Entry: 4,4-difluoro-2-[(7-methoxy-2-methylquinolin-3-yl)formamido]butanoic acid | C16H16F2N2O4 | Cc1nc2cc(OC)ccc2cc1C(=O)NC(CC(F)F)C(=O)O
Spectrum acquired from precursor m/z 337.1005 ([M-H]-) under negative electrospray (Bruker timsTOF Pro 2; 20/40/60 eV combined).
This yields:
strong (>30%): 157.053 [C10H7NO-] 172.077 [C11H10NO-] 253.099 293.111 [C15H15F2N2O2-] 337.101 [C16H15F2N2O4-]
medium (5-30%): 182.059 183.060 199.088 [C12H11N2O-] 209.072 [C13H9N2O-] 210.056 [C13H8NO2-] 211.059 223.052 237.067 [C14H9N2O2-] 238.075 [C14H10N2O2-] 273.105 297.089 [C16H13N2O4-]
Collision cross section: 182.4
